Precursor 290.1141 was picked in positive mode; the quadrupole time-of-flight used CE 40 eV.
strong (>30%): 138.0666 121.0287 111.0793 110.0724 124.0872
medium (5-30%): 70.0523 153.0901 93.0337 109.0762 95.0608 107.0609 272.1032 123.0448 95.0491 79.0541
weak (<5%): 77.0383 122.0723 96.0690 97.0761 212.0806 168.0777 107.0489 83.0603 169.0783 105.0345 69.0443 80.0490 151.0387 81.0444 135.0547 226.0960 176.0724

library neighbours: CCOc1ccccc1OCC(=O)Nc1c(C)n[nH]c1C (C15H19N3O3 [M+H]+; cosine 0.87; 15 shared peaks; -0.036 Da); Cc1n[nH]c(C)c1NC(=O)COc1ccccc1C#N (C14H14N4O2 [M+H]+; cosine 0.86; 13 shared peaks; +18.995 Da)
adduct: [M+H]+
neutral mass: 289.1063
candidate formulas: C14H15N3O4 (+2.0 ppm), C13H20ClNO4 (-4.4 ppm), C8H16N7O3P (+5.5 ppm), C15H16FN3S (+6.7 ppm), C9H21F2N3OS2 (-8.9 ppm); 33 CHNOPSFCl formulas within 10 ppm
formula: C14H15N3O4
rdbe: 9
smiles: Cc1n[nH]c(C)c1NC(=O)COc1cccc(C(=O)O)c1
name: 3-{[(3,5-dimethyl-1H-pyrazol-4-yl)carbamoyl]methoxy}benzoic acid
